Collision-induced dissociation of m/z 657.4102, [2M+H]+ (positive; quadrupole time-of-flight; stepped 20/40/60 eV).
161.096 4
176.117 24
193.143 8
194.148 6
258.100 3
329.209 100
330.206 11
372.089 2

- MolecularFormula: C17H24N6O
- Parent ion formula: C34H49N12O2+
- Top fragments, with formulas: 329.209 C17H25N6O+; 193.143 C10H17N4+; 176.117 C10H14N3+
- Which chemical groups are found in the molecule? amide, pyrrolidine, pyrazole
- Suggested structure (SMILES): Cc1c(CC(=O)N2CCCC2c2ccc(N(C)C)nn2)cnn1C
